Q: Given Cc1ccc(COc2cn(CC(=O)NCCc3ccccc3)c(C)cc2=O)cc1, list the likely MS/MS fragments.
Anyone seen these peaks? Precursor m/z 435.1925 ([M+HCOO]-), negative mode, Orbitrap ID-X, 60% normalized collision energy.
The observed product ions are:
strong (>30%): 122.024 [C6H4NO2-] 137.047 [C7H7NO2-]
medium (5-30%): 44.998 108.045 [C6H6NO-] 123.032 [C6H5NO2-] 136.040 [C7H6NO2-] 227.094
weak (<5%): 110.024
